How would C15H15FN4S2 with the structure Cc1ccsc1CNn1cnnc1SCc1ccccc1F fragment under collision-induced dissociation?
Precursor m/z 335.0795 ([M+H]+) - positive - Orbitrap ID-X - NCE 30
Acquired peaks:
Ion m/z | 85.0103 | 109.0445 | 110.0597 | 126.0369 | 210.0498
INTENSITY | 0.030 | 0.352 | 0.049 | 1.000 | 0.086
annotation | C4H5S+ | C7H6F+ | - | C6H8NS+ | C9H9FN3S+
